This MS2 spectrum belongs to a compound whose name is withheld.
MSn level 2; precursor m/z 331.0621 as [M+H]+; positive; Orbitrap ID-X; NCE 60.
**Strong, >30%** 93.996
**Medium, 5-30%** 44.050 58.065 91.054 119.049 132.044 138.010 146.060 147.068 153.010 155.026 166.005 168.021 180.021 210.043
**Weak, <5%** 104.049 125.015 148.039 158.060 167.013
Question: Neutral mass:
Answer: 330.0553
Question: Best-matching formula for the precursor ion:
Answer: C12H16ClN4O3S+
Question: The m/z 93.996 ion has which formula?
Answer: CH4NO2S+
Question: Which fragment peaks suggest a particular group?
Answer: 125.015 = chlorobenzyl
Question: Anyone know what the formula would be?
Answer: C12H15ClN4O3S
Question: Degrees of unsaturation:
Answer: 7
Question: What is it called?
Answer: 2-[4-(2-chloro-4-methoxyphenyl)-1H-1,2,3-triazol-1-yl]-N-methylethane-1-sulfonamide
Question: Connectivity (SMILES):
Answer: S(=O)(=O)(CCn1cc(-c2ccc(OC)cc2Cl)nn1)NC
